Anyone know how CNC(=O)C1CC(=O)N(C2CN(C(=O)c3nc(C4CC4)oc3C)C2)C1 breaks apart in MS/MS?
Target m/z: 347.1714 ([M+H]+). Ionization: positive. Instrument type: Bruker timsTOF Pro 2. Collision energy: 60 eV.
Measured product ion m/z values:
dominant: [80.050; 108.046; 126.056; 150.056]
intermediate: [94.066; 95.050; 96.082; 98.061; 122.061; 140.071]
minor: [68.050; 78.035; 114.056; 121.077; 149.072; 199.107]
